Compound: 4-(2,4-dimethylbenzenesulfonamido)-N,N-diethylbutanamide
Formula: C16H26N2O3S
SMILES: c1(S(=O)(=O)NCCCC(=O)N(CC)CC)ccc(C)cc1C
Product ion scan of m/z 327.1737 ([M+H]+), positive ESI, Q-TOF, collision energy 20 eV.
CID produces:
**Tall (> 30 %)** 142.1231 [C8H16NO+]
**Medium (5–30 %)** 327.1743 [C16H27N2O3S+] / 254.0849 [C12H16NO3S+] / 169.0323 [C8H9O2S+] / 105.0703 [C8H9+] / 74.0966 [C4H12N+]
CCS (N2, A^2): 178.2
